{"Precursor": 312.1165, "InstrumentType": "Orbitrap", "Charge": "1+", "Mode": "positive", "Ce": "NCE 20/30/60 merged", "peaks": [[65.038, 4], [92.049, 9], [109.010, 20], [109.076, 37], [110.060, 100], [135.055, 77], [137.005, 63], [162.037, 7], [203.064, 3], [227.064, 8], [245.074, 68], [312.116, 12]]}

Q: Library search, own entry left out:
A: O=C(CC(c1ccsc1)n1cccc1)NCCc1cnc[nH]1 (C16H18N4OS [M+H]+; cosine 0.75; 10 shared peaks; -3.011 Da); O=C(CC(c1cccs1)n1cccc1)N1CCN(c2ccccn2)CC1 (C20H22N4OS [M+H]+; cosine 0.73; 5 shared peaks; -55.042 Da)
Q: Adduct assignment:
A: [M+H]+
Q: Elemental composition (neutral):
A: C17H17N3OS
Q: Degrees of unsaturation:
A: 11
Q: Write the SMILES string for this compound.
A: O=C(CC(c1ccsc1)n1cccc1)NCc1ccccn1
Q: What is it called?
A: EiM08-39258
